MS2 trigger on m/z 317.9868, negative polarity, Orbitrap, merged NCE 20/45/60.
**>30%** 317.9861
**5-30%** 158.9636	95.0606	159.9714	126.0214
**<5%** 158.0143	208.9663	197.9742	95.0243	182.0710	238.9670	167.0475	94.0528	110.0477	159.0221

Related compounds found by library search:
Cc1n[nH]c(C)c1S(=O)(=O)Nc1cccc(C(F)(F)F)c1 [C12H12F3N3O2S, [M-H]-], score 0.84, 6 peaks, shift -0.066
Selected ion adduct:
[M-H]-
Formulas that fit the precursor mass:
C8H7FN5O4PS (+0.1 ppm), C11H11Cl2N3O2S (-2.6 ppm), C11H8Cl2F5N (-4.1 ppm), C11H8Cl2FN3O3 (+4.4 ppm), C12H5F4NO3S (+4.5 ppm); 33 CHNOPSFCl formulas within 5 ppm
Which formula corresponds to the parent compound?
C11H11Cl2N3O2S
For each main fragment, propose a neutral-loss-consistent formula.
159.9714 C6H4Cl2N-; 158.9636 C6H3Cl2N-; 95.0606 C5H7N2-
Detected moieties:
aniline nitrogen; sulfonamide; benzene ring; pyrazole; aryl chloride
What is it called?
N-(3,4-dichlorophenyl)-1,3-dimethyl-1H-pyrazole-4-sulfonamide
Can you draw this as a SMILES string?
Cc1nn(C)cc1S(=O)(=O)Nc1ccc(Cl)c(Cl)c1
